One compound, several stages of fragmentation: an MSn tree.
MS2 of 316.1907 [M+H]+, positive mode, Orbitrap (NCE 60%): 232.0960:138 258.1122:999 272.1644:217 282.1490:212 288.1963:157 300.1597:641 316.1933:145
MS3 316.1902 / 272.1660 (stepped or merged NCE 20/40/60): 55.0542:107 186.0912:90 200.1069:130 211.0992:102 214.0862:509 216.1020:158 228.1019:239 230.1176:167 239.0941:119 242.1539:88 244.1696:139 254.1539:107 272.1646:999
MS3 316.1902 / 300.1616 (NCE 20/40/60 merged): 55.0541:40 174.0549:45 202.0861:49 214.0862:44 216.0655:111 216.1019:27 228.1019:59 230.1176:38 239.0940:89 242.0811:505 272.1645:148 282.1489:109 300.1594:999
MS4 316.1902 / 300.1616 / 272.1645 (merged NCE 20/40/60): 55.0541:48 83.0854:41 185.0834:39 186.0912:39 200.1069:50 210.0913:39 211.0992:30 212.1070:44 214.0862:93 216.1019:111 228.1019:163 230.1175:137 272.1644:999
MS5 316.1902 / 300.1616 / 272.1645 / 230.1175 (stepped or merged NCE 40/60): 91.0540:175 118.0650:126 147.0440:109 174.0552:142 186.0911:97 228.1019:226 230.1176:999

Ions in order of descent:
C19H26NO3+, minus C2H4O gives C17H22NO2+
C19H26NO3+, minus CH4 gives C18H22NO3+, minus CO gives C17H22NO2+, minus C3H6 gives C14H16NO2+
{"formula": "C19H25NO3", "smiles": "CC(C)CC1CN2CCc3cc(OC)c(OC)cc3C2=CC1=O"}
